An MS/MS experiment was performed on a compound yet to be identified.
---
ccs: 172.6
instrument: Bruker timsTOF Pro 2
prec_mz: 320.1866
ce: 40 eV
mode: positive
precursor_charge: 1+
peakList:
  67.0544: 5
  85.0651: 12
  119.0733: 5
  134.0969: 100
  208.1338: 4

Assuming [M+H]+, subtracting the adduct gives 320.1866 - 1.0073 = 319.1793 Da for the neutral.
A 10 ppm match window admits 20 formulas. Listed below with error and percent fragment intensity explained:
C11H25N7O2S +0.9 ppm, 100%
C18H25NO4 +3.0 ppm, 100%
C16H22FN5O -4.7 ppm, 100%
Coverage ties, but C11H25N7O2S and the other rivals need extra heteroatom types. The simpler C18H25NO4 is right (+3.0 ppm; RDBE 7).
Sub-formulas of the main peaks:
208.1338 C12H18NO2+, loss of C6H8O2
134.0969 C9H12N+, loss of C9H14O4
85.0651 C5H9O+, loss of C13H17NO3
67.0544 C5H7+, loss of C13H19NO4
Possible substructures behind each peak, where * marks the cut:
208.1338 *N(C)C(Cc1ccccc1)C(=O)OCC
134.0969 *C(Cc1ccccc1)N(*)C
85.0651 *C1CCOCC1
The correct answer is ethyl 2-[N-methyl-1-(oxan-4-yl)formamido]-3-phenylpropanoate, C18H25NO4, SMILES CCOC(=O)C(Cc1ccccc1)N(C)C(=O)C1CCOCC1.
